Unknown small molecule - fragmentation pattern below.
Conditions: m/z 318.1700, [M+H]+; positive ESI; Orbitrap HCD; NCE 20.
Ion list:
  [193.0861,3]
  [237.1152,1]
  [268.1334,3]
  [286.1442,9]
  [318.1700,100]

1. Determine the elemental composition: C18H23NO4
2. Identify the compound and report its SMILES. COc1cc2c(cc1OC)C1C(O)C(OC)C=C3CCN(C2)C31
3. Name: Galanthine
4. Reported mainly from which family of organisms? Amaryllidaceae
